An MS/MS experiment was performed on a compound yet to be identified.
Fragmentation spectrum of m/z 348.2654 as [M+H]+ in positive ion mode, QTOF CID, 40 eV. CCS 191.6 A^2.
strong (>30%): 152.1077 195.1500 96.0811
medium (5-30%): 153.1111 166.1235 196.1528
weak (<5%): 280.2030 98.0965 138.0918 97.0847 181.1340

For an [M+H]+ ion, the uncharged species has mass 348.2654 - 1.0073 = 347.2581 Da.
Got 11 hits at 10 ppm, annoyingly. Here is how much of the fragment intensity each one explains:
C13H33N9S +0.5 ppm, 17%
C20H33N3O2 +2.4 ppm, 91%
C13H30FN9O +6.9 ppm, 89%
C25H33N -9.1 ppm, 17%
Tied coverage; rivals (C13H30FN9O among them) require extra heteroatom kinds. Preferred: C20H33N3O2, +2.4 ppm, RDBE 6.
Peak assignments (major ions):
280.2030 C15H26N3O2+, loss of C5H8
195.1500 C11H19N2O+, loss of C9H15NO
166.1235 C10H16NO+, loss of C10H18N2O
152.1077 C9H14NO+, loss of C11H20N2O
96.0811 C6H10N+, loss of C14H24N2O2
Product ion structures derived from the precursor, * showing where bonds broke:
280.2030 *N(C(=O)CN1CCC(N2CCCCC2=O)CC1)C1CC1
195.1500 *CN1CCC(N2CCCCC2=O)CC1
166.1235 *CC(=O)N(C1CC1)C(C)C1CC1
152.1077 *C(=O)N(C1CC1)C(C)C1CC1
All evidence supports C20H33N3O2 with the connectivity CC(C1CC1)N(C(=O)CN1CCC(N2CCCCC2=O)CC1)C1CC1.
